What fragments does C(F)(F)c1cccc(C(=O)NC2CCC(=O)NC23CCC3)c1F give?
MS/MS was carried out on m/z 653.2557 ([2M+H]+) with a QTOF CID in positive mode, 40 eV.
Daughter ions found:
30-100%	327.132
5-30%	138.094 / 309.121
CCS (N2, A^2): 235.6
